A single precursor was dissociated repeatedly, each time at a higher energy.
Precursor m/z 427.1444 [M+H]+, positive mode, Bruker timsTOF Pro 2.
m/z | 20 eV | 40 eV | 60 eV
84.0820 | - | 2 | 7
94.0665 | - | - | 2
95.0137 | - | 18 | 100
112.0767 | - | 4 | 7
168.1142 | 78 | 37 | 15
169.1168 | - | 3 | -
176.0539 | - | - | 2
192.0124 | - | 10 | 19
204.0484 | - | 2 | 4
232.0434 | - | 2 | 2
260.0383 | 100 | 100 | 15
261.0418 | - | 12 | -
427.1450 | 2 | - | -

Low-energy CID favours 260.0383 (C13H10NO3S+), whereas high-energy CID favours 95.0137 (C5H3O2+).
{"fragments": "260.0383 C13H10NO3S+, 192.0124 C9H6NO2S+, 168.1142 C8H14N3O+, 95.0137 C5H3O2+", "formula": "C21H22N4O4S", "smiles": "C1CC(c2nc(C)no2)CCN1C(=O)c1c(NC(=O)c2ccco2)sc2c1CCC2"}
